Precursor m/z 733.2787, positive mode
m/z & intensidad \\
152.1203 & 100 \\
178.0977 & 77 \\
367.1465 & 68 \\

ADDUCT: [2M+H]+
FORMULA: C16H22N4O4S
SMILES: Cc1oc(S(=O)(=O)N(C)C)cc1C(=O)N1CCCC(c2ccn[nH]2)C1
NAME: N,N,5-trimethyl-4-[3-(1H-pyrazol-5-yl)piperidine-1-carbonyl]furan-2-sulfonamide
INSTRUMENT: Bruker timsTOF Pro 2
COLLISION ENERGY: 60 eV
CCS: 253.0
